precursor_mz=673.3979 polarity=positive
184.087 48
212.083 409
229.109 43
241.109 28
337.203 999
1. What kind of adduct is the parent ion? [2M+H]+
2. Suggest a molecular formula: C20H24N4O
3. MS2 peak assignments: 337.203 C20H25N4O+; 229.109 C12H13N4O+; 212.083 C12H10N3O+; 184.087 C11H10N3+
4. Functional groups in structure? amide, aniline nitrogen, benzene ring
5. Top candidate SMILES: Cc1ccc(Nc2cccc(C(=O)N3CCC3C3CCCC3)c2)nn1
6. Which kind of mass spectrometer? Bruker timsTOF Pro 2
7. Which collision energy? stepped 20/40/60 eV
8. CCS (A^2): 261.0
